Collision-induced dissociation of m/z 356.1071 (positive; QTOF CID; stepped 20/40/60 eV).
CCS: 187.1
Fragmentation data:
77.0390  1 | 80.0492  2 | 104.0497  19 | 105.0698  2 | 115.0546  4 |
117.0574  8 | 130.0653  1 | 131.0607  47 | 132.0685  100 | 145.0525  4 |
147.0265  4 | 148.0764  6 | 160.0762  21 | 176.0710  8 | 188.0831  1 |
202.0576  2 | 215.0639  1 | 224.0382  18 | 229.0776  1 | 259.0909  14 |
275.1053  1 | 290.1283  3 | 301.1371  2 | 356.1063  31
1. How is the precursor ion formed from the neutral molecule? [M+H]+
2. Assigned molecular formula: C18H17N3O3S
3. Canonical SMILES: CC1(C)C(=O)Nc2ccc(S(=O)(=O)Nc3cccc4cc[nH]c34)cc21
